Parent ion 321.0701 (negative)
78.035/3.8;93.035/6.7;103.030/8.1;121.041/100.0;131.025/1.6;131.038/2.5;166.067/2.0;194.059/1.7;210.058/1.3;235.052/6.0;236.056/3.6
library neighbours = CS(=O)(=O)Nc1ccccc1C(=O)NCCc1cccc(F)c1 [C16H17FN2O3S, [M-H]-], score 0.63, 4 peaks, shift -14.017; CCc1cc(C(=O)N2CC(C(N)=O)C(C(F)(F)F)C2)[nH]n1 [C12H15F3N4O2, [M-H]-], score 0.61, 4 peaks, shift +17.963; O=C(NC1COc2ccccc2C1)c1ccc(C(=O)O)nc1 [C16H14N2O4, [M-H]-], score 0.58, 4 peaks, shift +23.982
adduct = [M-H]-
candidate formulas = C11H19F4O2PS (-1.8 ppm), C15H12F2N2O4 (+2.7 ppm), C7H17ClF2N6O2S (-5.1 ppm), C11H16F5O3P (+5.1 ppm), C12H22ClF3S2 (-9.2 ppm); 86 CHNOPSFCl formulas within 10 ppm
formula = C15H12F2N2O4
rdbe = 10
groups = carboxylic acid, amide, benzene ring, pyridine
smiles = O=C(NCc1ccccc1OC(F)F)c1ccc(C(=O)O)nc1
name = 5-({[2-(difluoromethoxy)phenyl]methyl}carbamoyl)pyridine-2-carboxylic acid
instrument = Bruker timsTOF Pro 2
collision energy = 40 eV
ccs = 168.0
